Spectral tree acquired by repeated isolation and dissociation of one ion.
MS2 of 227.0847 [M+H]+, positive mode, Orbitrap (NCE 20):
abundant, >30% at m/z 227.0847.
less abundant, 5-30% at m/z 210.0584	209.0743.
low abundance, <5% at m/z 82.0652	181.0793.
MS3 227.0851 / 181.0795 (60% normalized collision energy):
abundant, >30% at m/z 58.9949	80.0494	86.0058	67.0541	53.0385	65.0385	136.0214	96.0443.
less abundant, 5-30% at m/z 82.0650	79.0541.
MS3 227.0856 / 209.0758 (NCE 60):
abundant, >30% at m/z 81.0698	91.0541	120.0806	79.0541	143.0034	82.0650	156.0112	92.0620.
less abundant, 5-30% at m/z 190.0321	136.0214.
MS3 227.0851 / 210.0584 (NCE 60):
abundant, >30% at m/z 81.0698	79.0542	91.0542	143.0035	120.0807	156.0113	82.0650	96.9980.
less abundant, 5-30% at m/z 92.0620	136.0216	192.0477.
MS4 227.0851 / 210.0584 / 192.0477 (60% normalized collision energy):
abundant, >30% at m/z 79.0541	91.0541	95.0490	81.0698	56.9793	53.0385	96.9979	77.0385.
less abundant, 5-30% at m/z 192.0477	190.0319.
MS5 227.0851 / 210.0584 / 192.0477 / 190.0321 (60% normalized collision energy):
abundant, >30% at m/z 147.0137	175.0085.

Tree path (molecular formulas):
C10H15N2O2S+, minus CH2O2 gives C9H13N2S+
C10H15N2O2S+, minus H2O gives C10H13N2OS+
C10H15N2O2S+, minus H3N gives C10H12NO2S+, minus H2O gives C10H10NOS+, minus H2 gives C10H8NOS+
Q: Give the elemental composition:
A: C10H14N2O2S
Q: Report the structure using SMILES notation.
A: O=C(O)c1csc(CC2CCNCC2)n1
